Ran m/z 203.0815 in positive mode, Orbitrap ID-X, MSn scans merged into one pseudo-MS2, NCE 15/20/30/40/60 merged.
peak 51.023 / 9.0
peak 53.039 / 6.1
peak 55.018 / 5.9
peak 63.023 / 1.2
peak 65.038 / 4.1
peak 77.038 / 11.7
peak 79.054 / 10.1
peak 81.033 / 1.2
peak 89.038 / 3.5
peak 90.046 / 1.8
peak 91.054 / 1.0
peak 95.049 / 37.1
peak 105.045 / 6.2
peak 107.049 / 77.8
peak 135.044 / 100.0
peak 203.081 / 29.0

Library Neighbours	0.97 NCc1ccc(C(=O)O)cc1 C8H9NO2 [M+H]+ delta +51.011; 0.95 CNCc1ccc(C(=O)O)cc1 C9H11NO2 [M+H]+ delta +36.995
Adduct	[M+H]+
Formula	C11H10N2O2
Smiles	Cc1nc2ccc(C(=O)O)cc2nc1C
